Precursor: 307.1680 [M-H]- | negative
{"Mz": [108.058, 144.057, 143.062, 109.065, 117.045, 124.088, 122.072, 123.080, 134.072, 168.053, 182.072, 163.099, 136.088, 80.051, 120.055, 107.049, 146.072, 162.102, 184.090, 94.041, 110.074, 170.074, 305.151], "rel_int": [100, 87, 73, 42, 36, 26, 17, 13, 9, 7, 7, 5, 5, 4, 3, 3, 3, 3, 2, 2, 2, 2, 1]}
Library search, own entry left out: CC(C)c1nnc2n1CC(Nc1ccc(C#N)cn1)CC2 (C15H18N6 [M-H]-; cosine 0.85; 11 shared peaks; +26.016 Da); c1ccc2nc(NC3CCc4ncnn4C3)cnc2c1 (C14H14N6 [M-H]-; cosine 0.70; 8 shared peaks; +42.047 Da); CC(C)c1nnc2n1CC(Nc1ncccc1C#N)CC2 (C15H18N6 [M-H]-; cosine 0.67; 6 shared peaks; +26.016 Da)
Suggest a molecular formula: C17H20N6
Groups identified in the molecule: benzene ring
Proposed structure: c1ccc2ncc(NC3CCc4nc(C(C)C)nn4C3)nc2c1
Instrument: Bruker timsTOF Pro 2
Collision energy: 60 eV
Collision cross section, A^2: 182.1
